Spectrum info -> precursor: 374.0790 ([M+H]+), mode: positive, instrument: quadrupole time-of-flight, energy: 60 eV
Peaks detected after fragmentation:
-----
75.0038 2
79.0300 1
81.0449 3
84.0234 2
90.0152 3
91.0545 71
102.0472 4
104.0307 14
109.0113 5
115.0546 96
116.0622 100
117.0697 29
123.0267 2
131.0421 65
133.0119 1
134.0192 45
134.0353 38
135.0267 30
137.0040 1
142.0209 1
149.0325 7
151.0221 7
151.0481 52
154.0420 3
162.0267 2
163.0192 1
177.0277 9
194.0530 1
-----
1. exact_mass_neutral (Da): 373.0708
2. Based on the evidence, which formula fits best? C15H14F3N3O3S
3. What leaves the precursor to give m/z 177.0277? C9H11NO2S
4. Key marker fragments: 91.0545 = benzyl/tropylium
5. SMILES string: c1ccc2c(c1)C(NC(=O)c1c(C(F)(F)F)cnn1C)CCS2(=O)=O
